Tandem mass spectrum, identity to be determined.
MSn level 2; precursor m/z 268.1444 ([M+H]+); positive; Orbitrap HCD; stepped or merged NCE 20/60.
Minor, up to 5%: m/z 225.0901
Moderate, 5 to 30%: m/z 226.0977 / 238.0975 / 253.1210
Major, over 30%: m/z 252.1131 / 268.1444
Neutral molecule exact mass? 267.1372. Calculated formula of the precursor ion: C16H18N3O+. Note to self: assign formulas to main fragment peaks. 253.1210 C15H15N3O+; 252.1131 C15H14N3O+; 238.0975 C14H12N3O+; 226.0977 C13H12N3O+; 225.0901 C13H11N3O+. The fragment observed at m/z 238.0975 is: C14H12N3O+. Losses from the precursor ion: CH3 (a methyl radical) to 253.1210; C3H6 (propene) to 226.0977. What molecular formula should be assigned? C16H17N3O. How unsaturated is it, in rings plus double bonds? 10. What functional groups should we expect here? phenol; benzene ring; pyridine; imidazole. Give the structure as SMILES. CC(C)c1cc(-c2cncn2C)c2cccc(O)c2n1.
